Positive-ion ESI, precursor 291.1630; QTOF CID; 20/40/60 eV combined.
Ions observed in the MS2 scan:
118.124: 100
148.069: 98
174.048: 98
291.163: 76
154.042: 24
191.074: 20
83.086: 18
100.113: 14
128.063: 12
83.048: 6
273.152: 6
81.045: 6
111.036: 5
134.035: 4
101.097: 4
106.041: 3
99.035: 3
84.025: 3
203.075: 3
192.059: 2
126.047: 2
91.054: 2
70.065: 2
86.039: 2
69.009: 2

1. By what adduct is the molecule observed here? [M+H]+
2. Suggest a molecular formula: C12H20F2N4O2
3. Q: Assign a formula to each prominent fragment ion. 174.048 C6H6F2N3O+; 148.069 C5H8F2N3+; 118.124 C6H16NO+
4. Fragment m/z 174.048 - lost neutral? C6H15NO
5. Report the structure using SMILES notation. CC(C)(C)C(CO)NC(=O)Nc1ccn(CC(F)F)n1
